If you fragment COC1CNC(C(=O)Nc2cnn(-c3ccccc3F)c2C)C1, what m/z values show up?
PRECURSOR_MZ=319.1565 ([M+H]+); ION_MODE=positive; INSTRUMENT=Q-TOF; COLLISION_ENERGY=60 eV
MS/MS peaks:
148.055 15
136.056 15
132.081 100
117.057 7
115.055 7
105.070 12
100.076 6
68.050 49
Ion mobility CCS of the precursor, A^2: 175.9
